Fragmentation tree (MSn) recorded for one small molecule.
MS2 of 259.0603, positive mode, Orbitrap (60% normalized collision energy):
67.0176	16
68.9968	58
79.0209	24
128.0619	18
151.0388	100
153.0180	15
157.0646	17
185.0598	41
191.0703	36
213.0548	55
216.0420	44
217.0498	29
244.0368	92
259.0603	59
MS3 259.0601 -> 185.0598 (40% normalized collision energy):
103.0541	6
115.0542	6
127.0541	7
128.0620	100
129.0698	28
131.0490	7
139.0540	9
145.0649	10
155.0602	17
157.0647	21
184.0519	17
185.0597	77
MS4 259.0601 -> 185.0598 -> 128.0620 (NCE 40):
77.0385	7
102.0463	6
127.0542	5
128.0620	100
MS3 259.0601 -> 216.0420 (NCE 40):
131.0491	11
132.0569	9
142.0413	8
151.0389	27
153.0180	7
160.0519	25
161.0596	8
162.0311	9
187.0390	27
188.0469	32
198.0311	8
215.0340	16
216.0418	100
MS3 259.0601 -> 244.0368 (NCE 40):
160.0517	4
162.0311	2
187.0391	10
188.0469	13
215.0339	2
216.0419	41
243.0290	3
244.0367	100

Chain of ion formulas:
C14H11O5+ -(C2H2O3)-> C12H9O2+
C14H11O5+ -(C2H3O)-> C12H8O4+
C14H11O5+ -(CH3)-> C13H8O5+
adduct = [M+H]+
formula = C14H10O5
np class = Polyketides > Xanthones > Methyl xanthones
smiles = Oc1cc(O)cc2oc3cc(O)cc(C)c3c(=O)c12
name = Norlichexanthone
